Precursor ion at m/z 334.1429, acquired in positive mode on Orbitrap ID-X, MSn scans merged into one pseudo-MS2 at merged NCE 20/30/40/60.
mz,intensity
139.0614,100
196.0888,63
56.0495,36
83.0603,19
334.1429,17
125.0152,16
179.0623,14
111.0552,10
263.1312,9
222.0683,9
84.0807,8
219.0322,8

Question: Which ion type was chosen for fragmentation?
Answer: [M+H]+
Question: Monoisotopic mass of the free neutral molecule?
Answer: 333.1356
Question: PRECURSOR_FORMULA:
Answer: C16H21ClN5O+
Question: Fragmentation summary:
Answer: 222.0683 C12H13ClNO+, 196.0888 C11H15ClN+, 179.0623 C11H12Cl+, 139.0614 C5H7N4O+, 125.0152 C7H6Cl+, 111.0552 C5H7N2O+, 83.0603 C4H7N2+, 56.0495 C3H6N+
Question: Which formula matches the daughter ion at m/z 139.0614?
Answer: C5H7N4O+
Question: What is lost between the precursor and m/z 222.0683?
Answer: C4H8N4
Question: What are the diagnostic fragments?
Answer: 125.0152 = chlorobenzyl; 84.0807 = tetrahydropyridinium (piperidine type)
Question: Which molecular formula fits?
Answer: C16H20ClN5O
Question: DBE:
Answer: 9
Question: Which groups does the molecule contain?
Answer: urea; benzene ring; piperidine; aryl chloride
Question: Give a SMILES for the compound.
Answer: c1(NC(=O)N2CCC(c3ccc(Cl)cc3)CC2)nnn(C)c1C
